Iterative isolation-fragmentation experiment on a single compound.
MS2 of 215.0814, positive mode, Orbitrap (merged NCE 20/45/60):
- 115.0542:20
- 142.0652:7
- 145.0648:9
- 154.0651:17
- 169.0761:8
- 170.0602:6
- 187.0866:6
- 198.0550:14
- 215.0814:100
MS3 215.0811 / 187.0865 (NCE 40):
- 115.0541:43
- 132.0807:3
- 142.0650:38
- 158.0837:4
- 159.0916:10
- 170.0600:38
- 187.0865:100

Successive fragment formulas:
C12H11N2O2+, minus CO gives C11H11N2O+
{"adduct": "[M+H]+", "formula": "C12H10N2O2", "smiles": "c1cccc(-c2cc(C(=O)O)cnc2N)c1", "name": "6-amino-5-phenylpyridine-3-carboxylic acid"}
